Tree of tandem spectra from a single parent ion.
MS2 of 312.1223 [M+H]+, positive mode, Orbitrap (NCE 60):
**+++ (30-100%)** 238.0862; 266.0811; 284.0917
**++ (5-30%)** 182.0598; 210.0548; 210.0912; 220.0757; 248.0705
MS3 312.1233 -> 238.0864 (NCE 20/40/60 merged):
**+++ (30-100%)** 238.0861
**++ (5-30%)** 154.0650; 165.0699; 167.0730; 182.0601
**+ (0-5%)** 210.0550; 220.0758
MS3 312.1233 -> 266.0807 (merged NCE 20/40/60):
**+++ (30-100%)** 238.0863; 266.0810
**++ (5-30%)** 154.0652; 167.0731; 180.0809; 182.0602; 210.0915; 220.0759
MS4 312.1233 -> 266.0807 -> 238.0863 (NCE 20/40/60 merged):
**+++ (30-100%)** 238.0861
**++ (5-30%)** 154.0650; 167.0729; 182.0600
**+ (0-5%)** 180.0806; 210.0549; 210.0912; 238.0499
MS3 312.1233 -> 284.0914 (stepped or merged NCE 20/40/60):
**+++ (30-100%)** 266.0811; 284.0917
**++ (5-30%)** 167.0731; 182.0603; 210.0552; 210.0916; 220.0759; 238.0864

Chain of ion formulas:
C18H18NO4+ -(C3H6O2)-> C15H12NO2+
C18H18NO4+ -(C2H6O)-> C16H12NO3+ -(CO)-> C15H12NO2+
C18H18NO4+ -(C2H4)-> C16H14NO4+
Question: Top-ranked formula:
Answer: C18H17NO4
Question: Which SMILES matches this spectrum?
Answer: CCOC(=O)c1cc2c(n(-c3ccccc3)c1=O)CCCC2=O
